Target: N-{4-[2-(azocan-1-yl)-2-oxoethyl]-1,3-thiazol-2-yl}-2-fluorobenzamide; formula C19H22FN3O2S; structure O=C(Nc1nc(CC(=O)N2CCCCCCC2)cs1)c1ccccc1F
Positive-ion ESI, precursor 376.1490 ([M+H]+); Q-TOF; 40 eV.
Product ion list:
+++ (>30%): 114.1283 123.0246 235.0347. ++ (5-30%): 95.0297 140.1076 376.1507. + (<5%): 112.1124 358.1391.
CCS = 191.0
